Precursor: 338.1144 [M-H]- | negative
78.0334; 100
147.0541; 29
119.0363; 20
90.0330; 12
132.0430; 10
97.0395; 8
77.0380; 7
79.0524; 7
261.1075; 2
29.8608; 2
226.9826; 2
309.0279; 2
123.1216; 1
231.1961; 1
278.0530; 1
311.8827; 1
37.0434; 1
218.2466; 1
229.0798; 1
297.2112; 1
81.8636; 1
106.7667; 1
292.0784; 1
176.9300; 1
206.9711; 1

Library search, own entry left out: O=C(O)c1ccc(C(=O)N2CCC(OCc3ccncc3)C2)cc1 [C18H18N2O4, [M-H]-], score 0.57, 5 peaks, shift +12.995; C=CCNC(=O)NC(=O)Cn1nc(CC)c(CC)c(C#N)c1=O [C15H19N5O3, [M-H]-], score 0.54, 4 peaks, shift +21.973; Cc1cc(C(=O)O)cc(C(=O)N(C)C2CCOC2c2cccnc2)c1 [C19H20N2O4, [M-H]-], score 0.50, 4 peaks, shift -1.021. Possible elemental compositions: C18H17N3O4 (-0.7 ppm), C12H18N7O3P (+2.4 ppm), C11H22FN5O2S2 (+5.3 ppm), C10H19ClF5N5 (-9.5 ppm); 64 CHNOPSFCl formulas within 10 ppm. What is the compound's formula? C18H17N3O4. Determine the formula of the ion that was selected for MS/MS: C18H16N3O4-. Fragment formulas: 97.0395 C4H5N2O-, 90.0330 C6H4N-, 78.0334 C5H4N-, 77.0380 C6H5-. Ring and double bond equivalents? 12. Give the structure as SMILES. O=C(NC1CCN(Cc2ccccc2)C1=O)c1ccc(C(=O)O)nc1. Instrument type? Bruker timsTOF Pro 2. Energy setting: 60 eV. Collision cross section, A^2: 194.1.
